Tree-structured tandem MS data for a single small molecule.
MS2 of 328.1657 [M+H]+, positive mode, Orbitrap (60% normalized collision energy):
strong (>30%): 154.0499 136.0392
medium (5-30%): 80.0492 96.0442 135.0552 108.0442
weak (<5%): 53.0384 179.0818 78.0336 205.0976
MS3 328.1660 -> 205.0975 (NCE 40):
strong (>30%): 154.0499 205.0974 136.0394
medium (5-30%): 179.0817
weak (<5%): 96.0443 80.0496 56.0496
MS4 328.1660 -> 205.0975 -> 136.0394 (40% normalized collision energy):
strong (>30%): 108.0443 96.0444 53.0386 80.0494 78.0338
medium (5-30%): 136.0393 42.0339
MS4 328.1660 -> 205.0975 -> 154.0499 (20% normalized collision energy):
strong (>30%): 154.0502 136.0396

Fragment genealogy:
C18H22N3O3+ -(C7H9NO)-> C11H13N2O2+ -(C4H7N)-> C7H6NO2+
Empirical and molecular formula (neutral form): C18H21N3O3
What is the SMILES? COc1ccccc1N1CCN(C(=O)c2cccn(C)c2=O)CC1
